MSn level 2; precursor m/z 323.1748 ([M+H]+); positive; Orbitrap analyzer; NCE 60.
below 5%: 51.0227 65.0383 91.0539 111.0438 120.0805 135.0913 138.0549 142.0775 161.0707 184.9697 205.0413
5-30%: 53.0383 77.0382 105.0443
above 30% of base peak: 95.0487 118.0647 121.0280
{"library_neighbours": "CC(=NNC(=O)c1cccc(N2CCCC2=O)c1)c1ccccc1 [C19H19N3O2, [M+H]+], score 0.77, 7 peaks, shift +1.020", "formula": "C20H22N2O2", "precursor_ion": "C20H23N2O2+", "fragments": "161.0707 C9H9N2O+; 135.0913 C8H11N2+; 121.0280 C7H5O2+; 118.0647 C8H8N+; 95.0487 C6H7O+; 91.0539 C7H7+; 77.0382 C6H5+; 53.0383 C4H5+", "diagnostic_ions": "77.0382 = phenyl", "groups": "amide, benzene ring", "smiles": "C1CCC(Oc2ccc(C(=O)NN=C(C)c3ccccc3)cc2)C1"}
